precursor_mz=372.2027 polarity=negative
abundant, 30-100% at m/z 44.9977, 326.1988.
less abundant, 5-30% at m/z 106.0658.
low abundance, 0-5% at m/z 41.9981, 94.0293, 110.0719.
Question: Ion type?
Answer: [M+HCOO]-
Question: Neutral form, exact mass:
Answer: 327.2059
Question: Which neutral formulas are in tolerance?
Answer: C15H31F2NO2S (+0.4 ppm), C14H30FNO6 (-3.7 ppm), C18H25N5O (-4.3 ppm); 11 CHNOPSFCl formulas within 5 ppm
Question: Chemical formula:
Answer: C18H25N5O
Question: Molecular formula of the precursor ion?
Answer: C19H26N5O3-
Question: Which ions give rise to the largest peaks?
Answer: 326.1988 C18H24N5O-; 110.0719 C5H8N3-; 106.0658 C7H8N-; 41.9981 CNO-
Question: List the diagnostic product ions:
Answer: 41.9981 = cyanate
Question: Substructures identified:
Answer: amide; pyridine; piperidine; pyrazole
Question: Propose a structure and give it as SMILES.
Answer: N1(c2cc(C)nn2C)CCCC(NC(=O)c2cncc(CC)c2)C1
Question: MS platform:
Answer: Orbitrap ID-X
Question: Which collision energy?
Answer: NCE 15/20/60 merged
